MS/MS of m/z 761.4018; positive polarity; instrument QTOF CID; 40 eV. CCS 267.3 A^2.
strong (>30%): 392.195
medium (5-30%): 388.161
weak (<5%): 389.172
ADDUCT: [2M+Na]+
FORMULA: C21H27N3O3
